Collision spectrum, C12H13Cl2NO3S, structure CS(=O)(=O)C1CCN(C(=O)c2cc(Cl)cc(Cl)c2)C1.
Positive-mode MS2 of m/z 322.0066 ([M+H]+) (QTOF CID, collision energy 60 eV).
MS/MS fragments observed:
Strong [> 30 %]:
108.985, 144.961, 172.963
Weak [≤ 5 %]:
74.016, 162.972
